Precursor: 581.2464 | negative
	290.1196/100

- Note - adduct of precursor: [2M-H]-
- Neutral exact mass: 291.1271
- Chemical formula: C16H18FNO3
- Fragment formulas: 290.1196 C16H17FNO3-
- Instrument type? Bruker timsTOF Pro 2
- Energy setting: 20 eV
- CCS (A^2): 232.1
